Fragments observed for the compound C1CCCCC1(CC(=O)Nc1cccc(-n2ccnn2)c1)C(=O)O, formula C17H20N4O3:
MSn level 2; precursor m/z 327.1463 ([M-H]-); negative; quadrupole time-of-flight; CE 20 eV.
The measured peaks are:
ABUNDANT (30-100%):
159.067,167.071,327.146
LESS ABUNDANT (5-30%):
281.129,283.156,309.135
